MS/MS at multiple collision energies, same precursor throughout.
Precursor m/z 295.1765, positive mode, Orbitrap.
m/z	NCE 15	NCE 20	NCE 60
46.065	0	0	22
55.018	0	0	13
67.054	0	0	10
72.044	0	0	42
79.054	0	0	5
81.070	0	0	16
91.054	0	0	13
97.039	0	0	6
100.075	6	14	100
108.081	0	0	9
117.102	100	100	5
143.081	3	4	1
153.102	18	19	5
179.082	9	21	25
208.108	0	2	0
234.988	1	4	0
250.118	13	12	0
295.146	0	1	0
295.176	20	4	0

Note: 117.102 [C5H13N2O+] is the top peak at low CE, replaced by 100.075 [C5H10NO+] once the energy is high.
ADDUCT	[M+H]+
FRAGMENTS	250.118 C12H16N3O3+; 179.082 C9H11N2O2+; 153.102 C8H13N2O+; 117.102 C5H13N2O+; 100.075 C5H10NO+; 72.044 C3H6NO+; 55.018 C3H3O+; 46.065 C2H8N+
FORMULA	C14H22N4O3
SMILES	CN(C)C(=O)CCNC(=O)Nc1noc2c1CCCCC2
